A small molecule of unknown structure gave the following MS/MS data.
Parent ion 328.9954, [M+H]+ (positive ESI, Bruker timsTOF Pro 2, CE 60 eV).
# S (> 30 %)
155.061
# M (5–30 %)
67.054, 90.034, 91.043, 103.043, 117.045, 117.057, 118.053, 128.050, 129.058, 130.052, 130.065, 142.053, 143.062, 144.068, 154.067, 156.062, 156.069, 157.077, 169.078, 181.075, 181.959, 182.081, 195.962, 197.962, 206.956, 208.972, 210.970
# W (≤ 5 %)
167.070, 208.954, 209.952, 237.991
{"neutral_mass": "327.9881", "precursor_ion": "C12H14BrN2O2S+", "formula": "C12H13BrN2O2S", "smiles": "N#Cc1cc(Br)ccc1NCC1CCCS1(=O)=O"}
